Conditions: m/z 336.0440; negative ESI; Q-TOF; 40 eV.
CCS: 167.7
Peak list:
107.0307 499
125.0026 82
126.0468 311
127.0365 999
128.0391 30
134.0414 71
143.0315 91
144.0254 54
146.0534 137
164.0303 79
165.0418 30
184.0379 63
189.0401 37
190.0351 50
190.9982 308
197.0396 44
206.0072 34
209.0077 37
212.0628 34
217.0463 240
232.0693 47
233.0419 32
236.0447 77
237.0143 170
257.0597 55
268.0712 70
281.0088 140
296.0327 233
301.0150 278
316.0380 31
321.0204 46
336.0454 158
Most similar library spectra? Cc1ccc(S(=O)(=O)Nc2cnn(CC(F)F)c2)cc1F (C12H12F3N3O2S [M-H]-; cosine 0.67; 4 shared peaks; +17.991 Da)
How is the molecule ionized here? [M-H]-
Which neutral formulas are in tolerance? C16H13ClFNO4 (-1.3 ppm), C12H11F4N3O2S (+1.4 ppm), C11H22Cl2FNOS2 (+2.6 ppm), C14H18ClF2NS2 (-7.3 ppm), C18H9F2N3S (+8.2 ppm); 101 CHNOPSFCl formulas within 10 ppm
Formula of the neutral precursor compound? C12H11F4N3O2S
Can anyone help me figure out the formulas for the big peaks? 127.0365 C7H5F2-, 126.0468 C5H5FN3-, 107.0307 C7H4F-
Compound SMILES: Cc1cc(F)c(S(=O)(=O)Nc2cn(C)nc2C(F)F)cc1F
Compound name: N-[3-(difluoromethyl)-1-methyl-1H-pyrazol-4-yl]-2,5-difluoro-4-methylbenzene-1-sulfonamide
